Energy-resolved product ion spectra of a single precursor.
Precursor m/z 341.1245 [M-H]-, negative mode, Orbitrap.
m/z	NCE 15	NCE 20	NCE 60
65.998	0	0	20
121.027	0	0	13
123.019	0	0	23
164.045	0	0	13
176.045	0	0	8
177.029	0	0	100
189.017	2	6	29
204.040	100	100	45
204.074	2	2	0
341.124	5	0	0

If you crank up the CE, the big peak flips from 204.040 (C9H6N3O3-) to 177.029 (C8H5N2O3-).
- Annotate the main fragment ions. 204.040 C9H6N3O3-; 189.017 C8H3N3O3-; 177.029 C8H5N2O3-; 164.045 C7H6N3O2-; 121.027 C5H3N3O-
- Give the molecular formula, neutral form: C17H18N4O4
- Proposed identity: 2-{3,6-DIMETHYL-4-OXO-4H,5H-[1,2]OXAZOLO[5,4-D]PYRIMIDIN-5-YL}-N-(4-ETHOXYPHENYL)ACETAMIDE
- Structure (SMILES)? CCOc1ccc(NC(=O)Cn2c(C)nc3onc(C)c3c2=O)cc1
